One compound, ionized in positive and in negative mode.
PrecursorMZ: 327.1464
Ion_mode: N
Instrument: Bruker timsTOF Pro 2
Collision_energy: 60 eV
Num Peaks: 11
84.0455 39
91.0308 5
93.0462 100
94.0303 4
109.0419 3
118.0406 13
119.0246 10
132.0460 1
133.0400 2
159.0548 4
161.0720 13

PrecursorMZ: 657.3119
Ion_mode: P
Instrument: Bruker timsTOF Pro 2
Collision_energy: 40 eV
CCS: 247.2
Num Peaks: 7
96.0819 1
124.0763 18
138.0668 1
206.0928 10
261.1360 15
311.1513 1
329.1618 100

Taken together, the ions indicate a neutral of 328.1537 from 327.1464 as [M-H]-, 328.1523 from 657.3119 as [2M+H]+.
FORMULA	C17H20N4O3
FRAGMENTS	from the [M-H]- precursor, 161.0720 C9H9N2O-, 119.0246 C6H3N2O-, 118.0406 C6H4N3-, 93.0462 C5H5N2-, 84.0455 C4H6NO-
SMILES	O=C(NC1CC(=O)N(C2CC2)C1)c1ccnc(NC(=O)C2CC2)c1
NAME	2-cyclopropaneamido-N-(1-cyclopropyl-5-oxopyrrolidin-3-yl)pyridine-4-carboxamide
